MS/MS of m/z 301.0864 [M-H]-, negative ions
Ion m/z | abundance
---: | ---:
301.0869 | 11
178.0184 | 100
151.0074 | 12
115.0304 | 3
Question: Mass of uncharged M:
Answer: 302.0934
Question: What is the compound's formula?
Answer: C15H15ClN4O
Question: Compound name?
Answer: 6-chloro-N-[1-(3,5-dimethyl-1,2-oxazol-4-yl)ethyl]quinoxalin-2-amine
Question: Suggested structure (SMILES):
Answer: Cc1noc(C)c1C(C)Nc1cnc2cc(Cl)ccc2n1
Question: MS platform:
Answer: Bruker timsTOF Pro 2
Question: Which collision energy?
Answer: stepped 20/40/60 eV
Question: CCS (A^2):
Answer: 169.9
